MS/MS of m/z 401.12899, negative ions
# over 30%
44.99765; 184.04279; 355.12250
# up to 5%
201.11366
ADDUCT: [M+HCOO]-
CANDIDATE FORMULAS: C18H20N4O2S (+0.3 ppm), C14H23ClF2N2O4 (-1.8 ppm), C15H24ClF3N2S (+2.0 ppm), C15H27ClFO4P (-3.3 ppm); 39 CHNOPSFCl formulas within 5 ppm
FORMULA: C18H20N4O2S
PRECURSOR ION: C19H21N4O4S-
FRAGMENTS: 355.12250 C18H19N4O2S-
SMILES: N#Cc1ccc(N2CCC(N(C)S(=O)(=O)Cc3ccccc3)C2)cn1
INSTRUMENT: Orbitrap ID-X
COLLISION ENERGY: NCE 15
